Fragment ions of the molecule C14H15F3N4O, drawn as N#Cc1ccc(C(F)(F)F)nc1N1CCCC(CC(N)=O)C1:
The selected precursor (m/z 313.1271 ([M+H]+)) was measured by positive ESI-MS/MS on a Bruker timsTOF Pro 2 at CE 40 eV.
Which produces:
> 30 %: 200.044 [C8H5F3N3+]	214.059 [C9H7F3N3+]	251.079 [C13H10F3N2+]	266.091 [C13H11F3N3+]	267.098 [C13H12F3N3+]	278.091 [C14H11F3N3+] | 5–30 %: 79.055	81.034 [C5H5O+]	81.071 [C6H9+]	109.065 [C7H9O+]	180.038	226.060 [C10H7F3N3+]	231.074	236.056 [C12H7F3N2+]	240.075 [C11H9F3N3+]	241.096 [C12H12F3N2+]	252.078	254.090 [C12H11F3N3+]	279.087 [C13H10F3N4+]	296.102 [C14H13F3N3O+]
